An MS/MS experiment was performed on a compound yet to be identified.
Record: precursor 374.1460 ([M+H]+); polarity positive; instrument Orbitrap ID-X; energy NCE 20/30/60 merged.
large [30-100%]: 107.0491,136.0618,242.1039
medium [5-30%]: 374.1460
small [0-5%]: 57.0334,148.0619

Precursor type [M+H]+; M(neutral) = 374.1460 - 1.0073 = 373.1387 Da.
42 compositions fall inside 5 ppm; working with C17H19N5O5 (+0.3 ppm; RDBE 11).
What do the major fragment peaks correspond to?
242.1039 C12H12N5O+, loss of an anhydropentose (C5H8O4)
148.0619 C6H6N5+, loss of C11H14O5
136.0618 C5H6N5+, loss of C12H14O5; protonated adenine
107.0491 C7H7O+, loss of C10H13N5O4; hydroxybenzyl
Natural-product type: Carbohydrates; Nucleosides
Natural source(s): Solanum lycopersicum, Gastrodia elata
Verdict: N6-(4-Hydroxybenzyl)-adenosine, formula C17H19N5O5, SMILES OCC1OC(n2cnc3c(NCc4ccc(O)cc4)ncnc32)C(O)C1O.
